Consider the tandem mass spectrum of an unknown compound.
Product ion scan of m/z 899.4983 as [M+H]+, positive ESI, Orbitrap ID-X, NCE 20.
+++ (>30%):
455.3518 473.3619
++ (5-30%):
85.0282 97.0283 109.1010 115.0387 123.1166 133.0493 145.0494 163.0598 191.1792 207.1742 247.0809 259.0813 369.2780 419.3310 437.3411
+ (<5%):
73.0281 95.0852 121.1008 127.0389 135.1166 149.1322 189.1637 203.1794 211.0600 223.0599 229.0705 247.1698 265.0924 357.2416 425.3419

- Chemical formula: C46H74O17
- Best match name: Bacopasaponin C
- Output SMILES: OC1C(OC2C(OC3CCC4(C)C(CCC5(C)C4CCC4C6C7(CC45CO7)OCC(C=C(C)C)C6(C)O)C3(C)C)OCC(O)C2OC2OC(CO)C(O)C(O)C2O)OC(CO)C1O
- Genus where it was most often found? Bacopa
